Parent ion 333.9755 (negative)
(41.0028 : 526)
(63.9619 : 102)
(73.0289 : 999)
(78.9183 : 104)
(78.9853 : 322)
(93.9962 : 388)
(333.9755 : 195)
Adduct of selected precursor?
[M-H]-
Formula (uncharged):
C11H14BrNO4S
Proposed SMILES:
COC(=O)CC(NS(C)(=O)=O)c1ccc(Br)cc1
Instrument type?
Orbitrap ID-X
CE:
merged NCE 20/30/60
